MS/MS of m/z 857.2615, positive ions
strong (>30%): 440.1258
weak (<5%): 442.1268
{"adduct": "[2M+Na]+", "formula": "C20H23N3O5S", "instrument": "Bruker timsTOF Pro 2", "collision_energy": "20 eV", "ccs": "277.8"}
